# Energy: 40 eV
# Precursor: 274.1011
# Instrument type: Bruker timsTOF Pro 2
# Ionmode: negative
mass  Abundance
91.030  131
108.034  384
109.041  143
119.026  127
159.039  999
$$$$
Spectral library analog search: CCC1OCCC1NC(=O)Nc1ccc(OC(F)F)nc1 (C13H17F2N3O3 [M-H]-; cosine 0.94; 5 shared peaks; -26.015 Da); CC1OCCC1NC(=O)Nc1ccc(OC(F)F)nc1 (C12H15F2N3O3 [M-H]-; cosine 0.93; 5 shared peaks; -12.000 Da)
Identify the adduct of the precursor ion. [M-H]-
Candidate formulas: C11H15F2N3O3 (+0.8 ppm), C12H19FNO3P (-1.0 ppm), C9H17F4N3S (+1.6 ppm), C11H15F6N (-9.1 ppm); 25 CHNOPSFCl formulas within 10 ppm
Predicted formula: C11H15F2N3O3
Suggested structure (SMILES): CC(C)(CO)NC(=O)Nc1ccc(OC(F)F)nc1
